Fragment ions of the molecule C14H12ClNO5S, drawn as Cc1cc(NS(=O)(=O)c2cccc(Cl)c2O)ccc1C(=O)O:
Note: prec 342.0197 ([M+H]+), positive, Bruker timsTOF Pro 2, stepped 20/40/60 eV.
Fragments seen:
strong (>30%): 134.060 [C8H8NO+] 151.063 [C8H9NO2+]
medium (5-30%): 106.065 [C7H8N+] 107.072 133.052 [C8H7NO+]
weak (<5%): 77.038 [C6H5+] 104.047 105.057 [C7H7N+] 152.072 [C8H10NO2+]
